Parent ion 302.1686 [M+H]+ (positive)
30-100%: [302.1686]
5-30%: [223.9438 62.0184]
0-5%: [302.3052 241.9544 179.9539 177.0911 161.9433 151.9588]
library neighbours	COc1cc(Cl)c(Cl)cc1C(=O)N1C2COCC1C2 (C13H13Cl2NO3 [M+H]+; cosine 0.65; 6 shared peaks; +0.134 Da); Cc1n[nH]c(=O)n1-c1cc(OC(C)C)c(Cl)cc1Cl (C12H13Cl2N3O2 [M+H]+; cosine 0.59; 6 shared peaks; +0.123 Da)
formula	C17H23N3S
smiles	CC1CCc2c(sc3ncnc(N4CCCCCC4)c23)C1
instrument	Orbitrap ID-X
collision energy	NCE 20
